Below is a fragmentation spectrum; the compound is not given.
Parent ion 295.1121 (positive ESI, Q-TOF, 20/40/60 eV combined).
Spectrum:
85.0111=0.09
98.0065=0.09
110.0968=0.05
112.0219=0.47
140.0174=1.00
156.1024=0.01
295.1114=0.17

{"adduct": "[M+H]+", "formula": "C14H18N2O3S", "rdbe": "7", "smiles": "O=C(O)C1C2CCCC2CN1C(=O)CCc1cscn1", "name": "2-[3-(1,3-thiazol-4-yl)propanoyl]-octahydrocyclopenta[c]pyrrole-1-carboxylic acid"}
